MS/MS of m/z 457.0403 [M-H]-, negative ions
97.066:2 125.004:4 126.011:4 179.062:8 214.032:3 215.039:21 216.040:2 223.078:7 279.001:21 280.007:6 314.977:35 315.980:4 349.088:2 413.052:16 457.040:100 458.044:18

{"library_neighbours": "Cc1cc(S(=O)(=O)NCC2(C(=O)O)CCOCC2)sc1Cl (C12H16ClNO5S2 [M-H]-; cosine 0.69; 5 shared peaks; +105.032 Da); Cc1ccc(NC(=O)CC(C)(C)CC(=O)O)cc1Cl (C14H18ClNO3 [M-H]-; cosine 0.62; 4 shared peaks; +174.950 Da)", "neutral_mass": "458.0470", "formula": "C19H20Cl2N2O5S", "fragments": "413.052 C18H19Cl2N2O3S-; 314.977 C12H9Cl2N2O2S-; 126.011 C6H5ClN-", "rdbe": "10", "smiles": "CC(C)(CC(=O)O)CC(=O)Nc1ccc(Cl)c(S(=O)(=O)Nc2cccc(Cl)c2)c1", "instrument": "Bruker timsTOF Pro 2", "collision_energy": "20/40/60 eV combined", "ccs": "195.2"}
